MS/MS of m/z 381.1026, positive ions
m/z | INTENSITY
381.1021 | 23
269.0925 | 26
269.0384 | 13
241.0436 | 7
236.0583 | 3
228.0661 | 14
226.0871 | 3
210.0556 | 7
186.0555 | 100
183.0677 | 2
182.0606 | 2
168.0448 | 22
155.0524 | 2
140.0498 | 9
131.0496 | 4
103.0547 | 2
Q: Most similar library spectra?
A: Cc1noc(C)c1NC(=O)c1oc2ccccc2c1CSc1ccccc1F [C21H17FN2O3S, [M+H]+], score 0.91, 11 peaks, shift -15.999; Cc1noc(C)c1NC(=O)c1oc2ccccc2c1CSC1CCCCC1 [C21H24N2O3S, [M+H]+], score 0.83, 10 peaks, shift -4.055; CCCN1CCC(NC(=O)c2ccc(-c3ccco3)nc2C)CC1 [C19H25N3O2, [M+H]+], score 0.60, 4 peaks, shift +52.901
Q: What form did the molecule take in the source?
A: [M+H]+
Q: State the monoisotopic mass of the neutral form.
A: 380.0943
Q: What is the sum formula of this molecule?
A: C19H16N4O3S
Q: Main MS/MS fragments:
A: 269.0925 C15H13N2O3+, 269.0384 C14H9N2O2S+, 241.0436 C13H9N2OS+
Q: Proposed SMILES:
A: Cc1noc(C)c1NC(=O)c1oc2ccccc2c1CSc1ncccn1
Q: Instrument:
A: Bruker timsTOF Pro 2
Q: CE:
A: 20/40/60 eV combined
Q: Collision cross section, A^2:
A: 191.5
